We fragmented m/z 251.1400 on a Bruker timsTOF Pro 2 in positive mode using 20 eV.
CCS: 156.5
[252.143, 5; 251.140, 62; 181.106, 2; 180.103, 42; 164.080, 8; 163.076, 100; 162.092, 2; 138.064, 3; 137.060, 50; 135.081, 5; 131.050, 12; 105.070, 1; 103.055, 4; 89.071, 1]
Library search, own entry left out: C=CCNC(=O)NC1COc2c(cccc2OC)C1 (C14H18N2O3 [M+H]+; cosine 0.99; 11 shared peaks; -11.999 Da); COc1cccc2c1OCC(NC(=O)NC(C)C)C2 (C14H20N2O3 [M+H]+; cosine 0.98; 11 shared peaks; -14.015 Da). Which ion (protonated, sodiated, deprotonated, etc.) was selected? [M+H]+. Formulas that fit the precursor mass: C10H19FN2O4 (-0.6 ppm), C13H18N2O3 (+3.9 ppm), C11H20F2N2S (+4.8 ppm), C11H15FN6 (-6.0 ppm), C13H18F4 (-7.0 ppm); 10 CHNOPSFCl formulas within 10 ppm. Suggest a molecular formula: C13H18N2O3. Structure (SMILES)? CCNC(=O)NC1COc2c(cccc2OC)C1.
